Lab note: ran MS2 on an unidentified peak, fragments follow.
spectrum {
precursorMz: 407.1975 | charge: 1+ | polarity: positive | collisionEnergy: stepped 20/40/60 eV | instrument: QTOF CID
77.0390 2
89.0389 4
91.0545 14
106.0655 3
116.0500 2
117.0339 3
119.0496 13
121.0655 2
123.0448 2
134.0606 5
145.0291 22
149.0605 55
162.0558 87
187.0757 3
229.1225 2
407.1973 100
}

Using [M+H]+, the arithmetic 407.1975 - 1.0073 gives 406.1902 Da for M.
For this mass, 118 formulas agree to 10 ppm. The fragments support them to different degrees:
C21H27FN2O5 -0.4 ppm, 100%
C17H26N8O2S +0.7 ppm, 100%
C15H28FN6O4P +2.1 ppm, 99%
C24H26N2O4 +2.4 ppm, 100%
Parsimony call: C24H26N2O4 (+2.4 ppm, RDBE 13) beats C21H27FN2O5, which covers the fragments equally but needs more heteroatom kinds.
Taking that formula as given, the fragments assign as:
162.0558 C9H8NO2+, loss of C15H19NO2
149.0605 C9H9O2+, loss of C15H18N2O2
145.0291 C9H5O2+, loss of C15H22N2O2
134.0606 C8H8NO+, loss of C16H19NO3
119.0496 C8H7O+, loss of C16H20N2O3
91.0545 C7H7+, loss of C17H20N2O4; benzyl/tropylium
89.0389 C7H5+, loss of C17H22N2O4
Each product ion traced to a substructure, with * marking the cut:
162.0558 *C(=O)c1ccc(CC(N)=O)cc1
149.0605 *Cc1cc2c(cc1*)OCCO2
145.0291 *C(=O)Cc1ccc(C(*)=O)cc1
134.0606 *c1ccc(CC(N)=O)cc1
So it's NC(=O)Cc1ccc(C(=O)N2Cc3cc4c(cc3C3(CCCC3)C2)OCCO4)cc1, which fits C24H26N2O4.
